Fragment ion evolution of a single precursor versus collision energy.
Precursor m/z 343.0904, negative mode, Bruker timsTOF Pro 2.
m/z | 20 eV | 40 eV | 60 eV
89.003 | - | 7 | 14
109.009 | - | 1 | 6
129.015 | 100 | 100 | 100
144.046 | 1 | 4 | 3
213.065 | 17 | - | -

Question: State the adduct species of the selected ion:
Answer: [M-H]-
Question: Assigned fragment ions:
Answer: 213.065 C12H9N2O2-; 129.015 C6H3F2O-; 89.003 C6HO-
Question: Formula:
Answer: C18H14F2N2O3
Question: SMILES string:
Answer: O=C(NCCOc1ccc(F)c(F)c1)c1cc2ccccc2c(=O)[nH]1
